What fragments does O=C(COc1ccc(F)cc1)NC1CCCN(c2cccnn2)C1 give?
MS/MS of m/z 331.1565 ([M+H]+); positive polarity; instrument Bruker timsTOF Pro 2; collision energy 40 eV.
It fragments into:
82.065	3	C5H8N+
96.056	5	C4H6N3+
97.076	3	C5H9N2+
108.056	30
120.056	11	C6H6N3+
122.072	6
133.064	8
134.072	30
160.088	19
161.095	12
162.103	100
331.158	7	C17H20FN4O2+
